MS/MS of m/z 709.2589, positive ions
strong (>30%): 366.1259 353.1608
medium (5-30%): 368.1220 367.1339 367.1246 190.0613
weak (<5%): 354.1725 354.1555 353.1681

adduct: [2M+Na]+
formula: C18H21N3O2S
precursor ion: C36H42N6NaO4S2+
smiles: O=c1nc(SC2CCN(C(C)C)C2=O)[nH]c(-c2ccccc2)c1C
instrument: Bruker timsTOF Pro 2
collision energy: 40 eV
ccs: 261.8
